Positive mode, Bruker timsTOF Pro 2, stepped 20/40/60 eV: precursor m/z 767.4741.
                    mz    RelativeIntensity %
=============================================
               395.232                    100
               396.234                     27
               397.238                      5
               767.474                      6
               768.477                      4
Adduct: [2M+Na]+
Neutral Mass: 372.2413
Formula: C22H32N2O3
